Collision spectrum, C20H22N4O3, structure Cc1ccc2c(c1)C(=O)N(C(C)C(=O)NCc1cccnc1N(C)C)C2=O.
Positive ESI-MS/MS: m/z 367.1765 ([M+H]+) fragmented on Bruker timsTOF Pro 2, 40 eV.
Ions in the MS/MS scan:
BEGIN PEAKS
{92.0496, 222} [C6H6N+]
{108.0810, 20}
{123.0919, 206} [C7H11N2+]
{135.0921, 1000} [C8H11N2+]
{161.0604, 22}
{188.0710, 208} [C11H10NO2+]
END PEAKS
